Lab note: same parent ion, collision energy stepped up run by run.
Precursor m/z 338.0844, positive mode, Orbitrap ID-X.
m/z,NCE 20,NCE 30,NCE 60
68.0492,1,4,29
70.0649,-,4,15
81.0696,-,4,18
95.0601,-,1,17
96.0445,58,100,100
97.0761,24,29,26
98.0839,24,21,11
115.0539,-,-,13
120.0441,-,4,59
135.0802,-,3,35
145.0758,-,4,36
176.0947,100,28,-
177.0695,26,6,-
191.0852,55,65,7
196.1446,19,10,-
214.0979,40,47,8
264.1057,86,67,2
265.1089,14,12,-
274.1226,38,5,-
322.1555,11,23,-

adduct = [M+H]+
fragments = 191.0852 C7H15N2O2S+; 177.0695 C6H13N2O2S+; 98.0839 C5H10N2+; 97.0761 C5H9N2+; 96.0445 C5H6NO+; 95.0601 C5H7N2+; 70.0649 C4H8N+; 68.0492 C4H6N+
formula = C11H19N3O5S2
smiles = Cc1cc(CS(=O)(=O)N2CCN(S(C)(=O)=O)C(C)C2)on1
